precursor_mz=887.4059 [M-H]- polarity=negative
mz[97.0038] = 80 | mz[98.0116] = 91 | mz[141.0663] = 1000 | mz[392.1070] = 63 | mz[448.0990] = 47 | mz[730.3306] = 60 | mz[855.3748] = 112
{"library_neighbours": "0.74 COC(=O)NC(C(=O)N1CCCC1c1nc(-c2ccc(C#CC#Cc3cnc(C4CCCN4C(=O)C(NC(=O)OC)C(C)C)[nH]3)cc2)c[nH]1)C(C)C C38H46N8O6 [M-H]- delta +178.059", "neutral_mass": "888.4134", "formula": "C49H54F2N8O6", "precursor_ion": "C49H53F2N8O6-", "class": "Fluorenes", "smiles": "COC(=O)NC(C(=O)N1CC2(CC2)CC1c1ncc(-c2ccc3c(c2)C(F)(F)c2cc(-c4ccc5nc(C6C7CCC(C7)N6C(=O)C(NC(=O)OC)C(C)C)[nH]c5c4)ccc2-3)[nH]1)C(C)C", "name": "Ledipasvir", "instrument": "Orbitrap ID-X", "collision_energy": "NCE 20/30/60 merged"}
